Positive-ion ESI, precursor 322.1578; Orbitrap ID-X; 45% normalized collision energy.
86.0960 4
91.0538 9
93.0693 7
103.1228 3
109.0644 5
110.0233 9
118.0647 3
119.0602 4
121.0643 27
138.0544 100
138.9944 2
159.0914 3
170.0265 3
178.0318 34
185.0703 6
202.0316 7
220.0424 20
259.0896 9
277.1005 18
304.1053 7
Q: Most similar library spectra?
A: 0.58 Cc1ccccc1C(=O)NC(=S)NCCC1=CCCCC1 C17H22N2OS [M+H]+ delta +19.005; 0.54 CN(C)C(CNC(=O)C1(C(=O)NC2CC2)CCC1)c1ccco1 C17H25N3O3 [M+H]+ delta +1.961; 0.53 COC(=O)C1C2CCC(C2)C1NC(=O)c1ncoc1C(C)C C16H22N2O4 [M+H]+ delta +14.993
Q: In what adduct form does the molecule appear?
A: [M+H]+
Q: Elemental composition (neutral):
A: C16H23N3O2S
Q: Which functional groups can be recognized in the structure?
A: amide, lactam, tertiary amine, thioether, benzene ring
Q: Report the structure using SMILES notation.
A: S1c2ccc(C)cc2NC(=O)C1CC(=O)NCCCN(C)C
